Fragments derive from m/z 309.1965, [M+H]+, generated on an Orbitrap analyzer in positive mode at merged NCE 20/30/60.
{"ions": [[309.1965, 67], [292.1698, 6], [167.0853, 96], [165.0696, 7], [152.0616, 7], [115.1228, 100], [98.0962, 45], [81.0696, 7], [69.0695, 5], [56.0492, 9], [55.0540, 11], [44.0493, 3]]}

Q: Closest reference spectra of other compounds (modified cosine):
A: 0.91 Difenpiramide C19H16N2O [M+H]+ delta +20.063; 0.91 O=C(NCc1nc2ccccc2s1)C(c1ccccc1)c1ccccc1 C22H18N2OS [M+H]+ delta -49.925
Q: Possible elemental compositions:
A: C20H24N2O (+1.2 ppm), C12H28N4O3S (+3.3 ppm), C19H29ClO (-4.8 ppm); 8 CHNOPSFCl formulas within 5 ppm
Q: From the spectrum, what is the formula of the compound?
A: C20H24N2O
Q: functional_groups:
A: amide, primary amine, benzene ring, pyrrolidine
Q: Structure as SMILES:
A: CC1CC(CN)CN1C(=O)Cc1ccc(-c2ccccc2)cc1
